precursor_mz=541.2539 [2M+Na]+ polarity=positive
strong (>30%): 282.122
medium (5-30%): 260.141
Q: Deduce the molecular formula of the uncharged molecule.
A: C14H17N3O2
Q: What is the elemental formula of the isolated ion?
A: C28H34N6NaO4+
Q: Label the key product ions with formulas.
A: 282.122 C14H17N3NaO2+
Q: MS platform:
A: Bruker timsTOF Pro 2
Q: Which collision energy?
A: 20 eV
Q: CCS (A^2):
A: 226.6
